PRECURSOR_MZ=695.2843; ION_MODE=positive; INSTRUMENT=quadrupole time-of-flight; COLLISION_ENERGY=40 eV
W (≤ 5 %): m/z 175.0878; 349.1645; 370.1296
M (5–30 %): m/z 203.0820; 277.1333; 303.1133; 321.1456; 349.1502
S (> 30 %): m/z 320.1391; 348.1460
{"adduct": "[2M+H]+", "neutral_mass": "347.1382", "formula": "C19H17N5O2", "rdbe": "14", "name": "1-[1-(3-methylphenyl)-1H-1,2,3-triazole-4-carbonyl]-2,3,4,5-tetrahydro-1H-1,4-benzodiazepin-5-one", "smiles": "Cc1cccc(-n2cc(C(=O)N3CCNC(=O)c4ccccc43)nn2)c1"}
